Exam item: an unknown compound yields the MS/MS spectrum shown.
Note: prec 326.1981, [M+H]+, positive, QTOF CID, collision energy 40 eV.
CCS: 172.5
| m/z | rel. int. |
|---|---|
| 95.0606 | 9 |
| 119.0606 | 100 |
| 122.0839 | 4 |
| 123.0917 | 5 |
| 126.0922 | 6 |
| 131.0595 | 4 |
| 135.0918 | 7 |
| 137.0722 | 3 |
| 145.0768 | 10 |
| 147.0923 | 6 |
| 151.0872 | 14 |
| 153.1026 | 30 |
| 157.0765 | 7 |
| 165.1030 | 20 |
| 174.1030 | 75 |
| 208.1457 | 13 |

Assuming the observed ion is [M+H]+, M is 326.1981 - 1.0073 = 325.1908 Da.
21 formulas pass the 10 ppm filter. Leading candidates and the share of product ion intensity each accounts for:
C18H23N5O +1.7 ppm, 100%
C15H24FN5O2 -1.8 ppm, 98%
C16H28N3O2P -3.4 ppm, 98%
Taking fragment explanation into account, C18H23N5O ranks highest (+1.7 ppm; RDBE 10).
Fragment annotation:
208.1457 C11H18N3O+, loss of C7H6N2
174.1030 C10H12N3+, loss of C8H12N2O
165.1030 C9H13N2O+, loss of C9H11N3
153.1026 C8H13N2O+, loss of C10H11N3
151.0872 C8H11N2O+, loss of C10H13N3
145.0768 C9H9N2+, loss of C9H15N3O
119.0606 C7H7N2+, loss of C11H17N3O
Explained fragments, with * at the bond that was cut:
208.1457 *CCNCC1CCOC1c1ccnn1C
174.1030 *CNCCn1cnc2ccccc21
165.1030 *CC1CCOC1c1ccnn1C
153.1026 *C1CCOC1c1ccnn1C
Answer: C18H23N5O, Cn1nccc1C1OCCC1CNCCn1cnc2ccccc21
